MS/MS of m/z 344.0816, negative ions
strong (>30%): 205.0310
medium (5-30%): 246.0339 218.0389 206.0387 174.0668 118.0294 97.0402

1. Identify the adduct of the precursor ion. [M-H]-
2. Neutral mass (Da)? 345.0896
3. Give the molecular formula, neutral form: C15H15N5O3S
4. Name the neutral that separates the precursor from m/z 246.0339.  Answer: C4H6N2O
5. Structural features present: amide, phenol, thioether, benzene ring
6. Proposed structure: Cc1cc(NC(=O)CSc2nnc(-c3ccc(O)cc3)n2C)no1
7. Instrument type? Orbitrap ID-X
8. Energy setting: NCE 30%
